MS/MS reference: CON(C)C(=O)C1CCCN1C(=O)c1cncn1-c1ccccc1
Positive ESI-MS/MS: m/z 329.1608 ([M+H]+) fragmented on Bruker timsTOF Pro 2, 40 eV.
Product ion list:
mz,intensity,formula
70.0657,207,C4H8N+
95.0247,54,C4H3N2O+
116.0499,68,
117.0577,265,
136.0513,38,C6H6N3O+
137.0588,37,
143.0608,45,C9H7N2+
143.0822,23,C6H11N2O2+
144.0686,999,C9H8N2+
146.0968,747,
171.0557,923,C10H7N2O+
240.1135,212,C14H14N3O+
CCS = 176.1
